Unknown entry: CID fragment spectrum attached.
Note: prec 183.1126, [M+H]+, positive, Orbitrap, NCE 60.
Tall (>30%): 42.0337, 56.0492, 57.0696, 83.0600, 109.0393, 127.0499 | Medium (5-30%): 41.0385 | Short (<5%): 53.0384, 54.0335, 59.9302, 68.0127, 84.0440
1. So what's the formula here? C9H14N2O2
2. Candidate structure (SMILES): Cc1c(C(=O)O)cnn1C(C)(C)C
